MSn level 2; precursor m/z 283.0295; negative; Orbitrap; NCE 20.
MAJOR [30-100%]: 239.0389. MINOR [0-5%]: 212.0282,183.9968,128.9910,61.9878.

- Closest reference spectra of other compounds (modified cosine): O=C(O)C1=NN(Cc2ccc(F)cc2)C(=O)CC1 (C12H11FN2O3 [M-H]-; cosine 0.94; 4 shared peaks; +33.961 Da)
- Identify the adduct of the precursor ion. [M-H]-
- Candidate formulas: C12H10ClFN2O3 (+1.3 ppm), C10H6F2N4O4 (+3.8 ppm), C7H11Cl2FN6O (+4.3 ppm); 29 CHNOPSFCl formulas within 5 ppm
- Which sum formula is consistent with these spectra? C12H10ClFN2O3
- Can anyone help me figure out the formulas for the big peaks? 239.0389 C11H9ClFN2O-
- Losses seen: CO2 (carbon dioxide) to 239.0389
- In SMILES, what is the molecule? O=C(O)C1=NN(Cc2ccc(F)cc2Cl)C(=O)CC1
